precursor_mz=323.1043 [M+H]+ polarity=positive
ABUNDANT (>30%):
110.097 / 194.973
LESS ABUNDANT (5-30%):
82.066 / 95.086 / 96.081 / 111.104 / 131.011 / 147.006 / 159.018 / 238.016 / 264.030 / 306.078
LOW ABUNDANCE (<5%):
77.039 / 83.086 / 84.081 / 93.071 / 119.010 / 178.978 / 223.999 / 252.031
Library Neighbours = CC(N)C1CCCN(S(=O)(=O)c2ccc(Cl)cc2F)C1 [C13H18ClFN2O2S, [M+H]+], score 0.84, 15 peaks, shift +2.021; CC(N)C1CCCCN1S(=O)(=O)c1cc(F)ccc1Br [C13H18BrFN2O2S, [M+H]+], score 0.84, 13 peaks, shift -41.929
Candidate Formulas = C7H17ClF2N6O4 (+0.7 ppm), C13H17F3N2O2S (+2.3 ppm), C8H13ClF2N10 (-3.4 ppm), C18H14N2O4 (+5.2 ppm), C19H15FN2S (+9.4 ppm); 71 CHNOPSFCl formulas within 10 ppm
Formula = C13H17F3N2O2S
Fragments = 194.973 C6H2F3O2S+, 111.104 C7H13N+, 110.097 C7H12N+
Smiles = CC(N)C1CCCCN1S(=O)(=O)c1ccc(F)c(F)c1F
Name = 1-[1-(2,3,4-trifluorobenzenesulfonyl)piperidin-2-yl]ethan-1-amine
Instrument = Bruker timsTOF Pro 2
Collision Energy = 40 eV
Ccs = 165.7
